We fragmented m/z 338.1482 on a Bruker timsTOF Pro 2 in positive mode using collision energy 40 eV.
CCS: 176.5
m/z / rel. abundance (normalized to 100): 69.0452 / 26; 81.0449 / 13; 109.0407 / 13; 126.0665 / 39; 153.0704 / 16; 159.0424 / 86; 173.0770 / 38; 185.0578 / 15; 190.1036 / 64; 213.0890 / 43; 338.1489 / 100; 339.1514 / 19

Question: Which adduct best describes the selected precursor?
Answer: [M+H]+
Question: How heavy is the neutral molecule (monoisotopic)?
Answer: 337.1402
Question: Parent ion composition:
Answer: C17H19F3N3O+
Question: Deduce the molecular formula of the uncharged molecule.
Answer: C17H18F3N3O
Question: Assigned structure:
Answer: O=C(Cn1ccnc1)NC1CCCC1c1ccccc1C(F)(F)F
